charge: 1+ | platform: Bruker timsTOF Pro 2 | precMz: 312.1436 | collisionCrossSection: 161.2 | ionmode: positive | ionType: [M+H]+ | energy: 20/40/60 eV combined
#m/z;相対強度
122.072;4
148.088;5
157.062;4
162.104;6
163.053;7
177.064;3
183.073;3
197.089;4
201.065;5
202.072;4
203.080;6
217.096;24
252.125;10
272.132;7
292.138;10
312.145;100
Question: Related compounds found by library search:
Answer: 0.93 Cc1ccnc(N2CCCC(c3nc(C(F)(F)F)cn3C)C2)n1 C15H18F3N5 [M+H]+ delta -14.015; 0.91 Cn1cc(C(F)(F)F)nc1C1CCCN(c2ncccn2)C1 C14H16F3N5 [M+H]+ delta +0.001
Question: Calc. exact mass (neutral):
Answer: 311.1358
Question: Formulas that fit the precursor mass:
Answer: C14H16F3N5 (+1.7 ppm), C11H17N7O4 (+6.8 ppm), C13H26FNO2S2 (-8.3 ppm); 26 CHNOPSFCl formulas within 10 ppm
Question: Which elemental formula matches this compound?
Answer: C14H16F3N5
Question: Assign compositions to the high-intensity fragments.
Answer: 292.138 C14H16F2N5+; 252.125 C14H14N5+; 217.096 C10H12F3N2+
Question: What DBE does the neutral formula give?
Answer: 8
Question: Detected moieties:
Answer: piperidine, imidazole, trifluoromethyl
Question: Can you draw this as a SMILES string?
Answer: Cn1cc(C(F)(F)F)nc1C1CCCN(c2cnccn2)C1
